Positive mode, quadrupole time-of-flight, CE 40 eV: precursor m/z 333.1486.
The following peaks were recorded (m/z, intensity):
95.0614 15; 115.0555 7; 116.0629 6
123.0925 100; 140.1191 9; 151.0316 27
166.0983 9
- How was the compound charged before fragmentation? [M+H]+
- Top-ranked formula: C17H21ClN4O
- Identify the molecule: 1-(4-chloro-2,3-dihydro-1H-inden-1-yl)-3-[1-(5-methyl-1H-pyrazol-3-yl)propan-2-yl]urea
- Translate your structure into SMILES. Cc1cc(CC(C)NC(=O)NC2CCc3c(Cl)cccc32)n[nH]1
